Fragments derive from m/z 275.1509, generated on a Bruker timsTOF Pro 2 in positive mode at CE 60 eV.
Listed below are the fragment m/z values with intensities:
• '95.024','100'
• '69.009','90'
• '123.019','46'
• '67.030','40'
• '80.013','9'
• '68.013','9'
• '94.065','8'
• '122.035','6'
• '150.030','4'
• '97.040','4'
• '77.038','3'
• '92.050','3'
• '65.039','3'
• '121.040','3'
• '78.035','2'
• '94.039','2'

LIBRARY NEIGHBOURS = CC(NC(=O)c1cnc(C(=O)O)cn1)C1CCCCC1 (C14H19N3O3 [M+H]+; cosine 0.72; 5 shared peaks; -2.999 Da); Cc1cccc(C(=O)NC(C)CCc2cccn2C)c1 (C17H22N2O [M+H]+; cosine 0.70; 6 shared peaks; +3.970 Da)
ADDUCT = [M+H]+
NEUTRAL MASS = 274.1430
CANDIDATE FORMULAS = C6H20ClFN8O (+1.3 ppm), C11H19FN4O3 (-1.8 ppm), C14H18N4O2 (+2.4 ppm), C9H18F4N4O (+7.1 ppm); 13 CHNOPSFCl formulas within 10 ppm
FORMULA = C14H18N4O2
FRAGMENTS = 97.040 C4H5N2O+, 95.024 C4H3N2O+, 80.013 C4H2NO+, 69.009 C2HN2O+, 67.030 C3H3N2+
SMILES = CCCn1nc(-c2nc(C3CC3(C)C)no2)ccc1=O
